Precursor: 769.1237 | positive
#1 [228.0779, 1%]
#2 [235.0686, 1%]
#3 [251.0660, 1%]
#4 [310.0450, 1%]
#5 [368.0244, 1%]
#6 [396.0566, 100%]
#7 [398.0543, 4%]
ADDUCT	[2M+Na]+
FORMULA	C16H15N5O2S2
PRECURSOR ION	C32H30N10NaO4S4+
SMILES	CCSc1nnc(NC(=O)c2nn(-c3cccc(C)c3)ccc2=O)s1
INSTRUMENT	Bruker timsTOF Pro 2
COLLISION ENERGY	60 eV
CCS	265.0
